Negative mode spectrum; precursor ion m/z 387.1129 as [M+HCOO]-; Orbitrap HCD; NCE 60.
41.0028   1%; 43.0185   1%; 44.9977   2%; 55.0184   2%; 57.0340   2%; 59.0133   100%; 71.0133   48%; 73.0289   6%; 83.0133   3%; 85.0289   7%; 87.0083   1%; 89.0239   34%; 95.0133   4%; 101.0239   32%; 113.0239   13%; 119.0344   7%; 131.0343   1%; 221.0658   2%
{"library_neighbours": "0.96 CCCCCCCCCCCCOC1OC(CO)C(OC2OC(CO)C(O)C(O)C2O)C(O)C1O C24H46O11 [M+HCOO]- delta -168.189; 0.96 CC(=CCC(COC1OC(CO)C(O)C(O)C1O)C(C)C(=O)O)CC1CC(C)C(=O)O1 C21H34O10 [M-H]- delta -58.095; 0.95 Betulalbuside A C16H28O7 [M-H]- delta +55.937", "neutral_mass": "342.1162", "formula": "C12H22O11", "precursor_ion": "C13H23O13-", "diagnostic_ions": "113.0239 = hexuronic-acid or hexose ring fragment; 59.0133 = acetate or sugar cross-ring ion", "class": "Organic oxygen compounds > Organooxygen compounds", "smiles": "OCC1OC(OCC2OC(O)(CO)C(O)C2O)C(O)C(O)C1O"}
